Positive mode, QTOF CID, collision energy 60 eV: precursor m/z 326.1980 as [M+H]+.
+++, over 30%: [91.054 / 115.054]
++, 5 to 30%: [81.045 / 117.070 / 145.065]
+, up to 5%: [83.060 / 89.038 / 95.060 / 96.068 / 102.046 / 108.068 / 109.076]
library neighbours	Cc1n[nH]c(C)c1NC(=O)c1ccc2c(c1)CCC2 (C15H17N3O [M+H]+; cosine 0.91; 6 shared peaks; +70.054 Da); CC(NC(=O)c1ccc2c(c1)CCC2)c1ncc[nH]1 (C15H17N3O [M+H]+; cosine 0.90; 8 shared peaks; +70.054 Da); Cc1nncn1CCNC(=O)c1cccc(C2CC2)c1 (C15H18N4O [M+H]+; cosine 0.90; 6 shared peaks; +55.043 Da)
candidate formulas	C15H32FNOS2 (-0.6 ppm), C18H23N5O (+1.4 ppm), C14H28FNO6 (+2.0 ppm); 22 CHNOPSFCl formulas within 10 ppm
formula	C18H23N5O
precursor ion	C18H24N5O+
diagnostic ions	91.054 = benzyl/tropylium
smiles	CN(C)C1CN(C(=O)c2cccc(C3CC3)c2)CC1n1ccnn1
